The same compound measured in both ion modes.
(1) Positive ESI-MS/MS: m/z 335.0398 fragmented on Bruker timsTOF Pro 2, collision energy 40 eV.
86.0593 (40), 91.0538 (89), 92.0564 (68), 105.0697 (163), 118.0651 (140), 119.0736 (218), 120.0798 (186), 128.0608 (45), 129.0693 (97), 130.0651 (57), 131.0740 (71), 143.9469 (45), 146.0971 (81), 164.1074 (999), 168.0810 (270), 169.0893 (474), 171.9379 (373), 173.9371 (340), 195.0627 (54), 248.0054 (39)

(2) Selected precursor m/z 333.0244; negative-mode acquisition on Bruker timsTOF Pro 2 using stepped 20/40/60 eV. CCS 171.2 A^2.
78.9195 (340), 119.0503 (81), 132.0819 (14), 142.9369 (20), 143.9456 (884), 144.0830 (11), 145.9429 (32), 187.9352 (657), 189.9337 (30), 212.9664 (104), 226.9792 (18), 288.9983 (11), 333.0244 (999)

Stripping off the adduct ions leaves 334.0325 from 335.0398 as [M+H]+, 334.0317 from 333.0244 as [M-H]-.
Formula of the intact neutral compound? C15H15BrN2O2
Give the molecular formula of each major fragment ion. from the [M+H]+ precursor, 171.9379 C5H3BrNO+; 164.1074 C10H14NO+; 120.0798 C8H10N+; 119.0736 C8H9N+; 105.0697 C8H9+
Canonical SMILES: O=C(c1cc(Br)c[nH]1)N1CCOC(c2ccccc2)C1
Q: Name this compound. 4-(4-bromo-1H-pyrrole-2-carbonyl)-2-phenylmorpholine
